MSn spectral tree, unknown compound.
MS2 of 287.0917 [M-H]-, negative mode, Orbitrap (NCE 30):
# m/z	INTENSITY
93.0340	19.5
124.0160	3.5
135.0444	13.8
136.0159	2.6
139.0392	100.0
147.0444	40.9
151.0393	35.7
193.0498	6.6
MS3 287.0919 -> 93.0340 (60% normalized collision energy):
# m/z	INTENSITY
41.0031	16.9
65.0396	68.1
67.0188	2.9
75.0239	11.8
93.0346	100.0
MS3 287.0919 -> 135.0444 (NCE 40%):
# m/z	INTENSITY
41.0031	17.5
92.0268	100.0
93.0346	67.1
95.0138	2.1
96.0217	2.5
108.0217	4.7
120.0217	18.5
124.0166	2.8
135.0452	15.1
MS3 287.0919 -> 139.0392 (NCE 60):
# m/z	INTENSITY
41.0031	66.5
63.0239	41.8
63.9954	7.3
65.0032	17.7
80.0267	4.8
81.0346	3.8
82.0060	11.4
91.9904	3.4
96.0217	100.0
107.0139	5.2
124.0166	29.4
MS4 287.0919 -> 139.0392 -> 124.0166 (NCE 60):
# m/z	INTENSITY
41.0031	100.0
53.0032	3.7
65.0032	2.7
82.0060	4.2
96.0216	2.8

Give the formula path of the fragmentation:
C16H15O5- -(C10H10O4)-> C6H5O-
C16H15O5- -(C8H8O3)-> C8H7O2-
C16H15O5- -(C9H8O2)-> C7H7O3- -(CH3)-> C6H4O3-
FORMULA: C16H16O5
CLASS: Phenylpropanoids and polyketides / Linear 1,3-diarylpropanoids
SMILES: COc1cc(O)cc(O)c1CCC(=O)c1ccc(O)cc1
NAME: Loureirin D
